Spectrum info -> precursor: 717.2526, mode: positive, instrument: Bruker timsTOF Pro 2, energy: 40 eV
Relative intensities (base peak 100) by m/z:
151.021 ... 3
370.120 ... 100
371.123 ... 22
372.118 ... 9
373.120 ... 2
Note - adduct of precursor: [2M+Na]+
Neutral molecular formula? C17H21N3O3S
Canonical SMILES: CSc1ccc(C(=O)N2CCOCC2c2noc(C(C)C)n2)cc1
Compound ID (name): 4-[4-(methylsulfanyl)benzoyl]-3-[5-(propan-2-yl)-1,2,4-oxadiazol-3-yl]morpholine
